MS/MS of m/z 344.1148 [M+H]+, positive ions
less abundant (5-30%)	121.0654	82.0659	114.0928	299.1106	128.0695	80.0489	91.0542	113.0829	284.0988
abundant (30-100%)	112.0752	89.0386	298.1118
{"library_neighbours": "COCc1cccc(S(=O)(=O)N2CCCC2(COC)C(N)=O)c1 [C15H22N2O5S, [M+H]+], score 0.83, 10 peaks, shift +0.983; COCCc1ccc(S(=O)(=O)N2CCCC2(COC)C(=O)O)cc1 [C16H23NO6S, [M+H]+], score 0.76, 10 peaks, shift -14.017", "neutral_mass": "343.1090", "formula": "C15H21NO6S", "smiles": "COCc1cccc(S(=O)(=O)N2CCCC2(COC)C(=O)O)c1", "instrument": "Bruker timsTOF Pro 2", "collision_energy": "stepped 20/40/60 eV", "ccs": "169.7"}
